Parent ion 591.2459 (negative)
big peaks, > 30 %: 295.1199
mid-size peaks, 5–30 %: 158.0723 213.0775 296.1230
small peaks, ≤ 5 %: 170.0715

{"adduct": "[2M-H]-", "formula": "C16H16N4O2", "fragments": "295.1199 C16H15N4O2-, 213.0775 C11H9N4O-, 158.0723 C9H8N3-", "groups": "amide, benzene ring, furan", "smiles": "Cc1ccoc1C(=O)NCCc1nc(-c2ccccc2)n[nH]1", "instrument": "Bruker timsTOF Pro 2", "collision_energy": "stepped 20/40/60 eV", "ccs": "238.5"}
